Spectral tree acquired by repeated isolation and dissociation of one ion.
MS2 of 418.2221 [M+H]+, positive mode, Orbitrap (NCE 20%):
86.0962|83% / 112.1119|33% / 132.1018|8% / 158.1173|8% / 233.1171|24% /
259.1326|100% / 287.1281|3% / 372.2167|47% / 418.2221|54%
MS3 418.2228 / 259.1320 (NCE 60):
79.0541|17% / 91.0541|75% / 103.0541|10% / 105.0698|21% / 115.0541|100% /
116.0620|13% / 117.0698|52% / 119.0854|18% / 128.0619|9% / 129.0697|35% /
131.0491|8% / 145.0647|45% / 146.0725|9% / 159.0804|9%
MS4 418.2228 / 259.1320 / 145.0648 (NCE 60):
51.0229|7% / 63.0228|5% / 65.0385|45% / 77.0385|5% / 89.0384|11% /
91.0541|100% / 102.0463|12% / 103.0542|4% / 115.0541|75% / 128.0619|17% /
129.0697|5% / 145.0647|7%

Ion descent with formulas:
C23H32NO6+, minus C7H13NO3 gives C16H19O3+, minus C6H10O2 gives C10H9O+
{"formula": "C23H31NO6", "name": "EiM07-16987", "smiles": "c1(=O)cc(CCCC)c2ccc(OC(C)C(=O)NC(CC(C)C)C(=O)O)c(C)c2o1"}
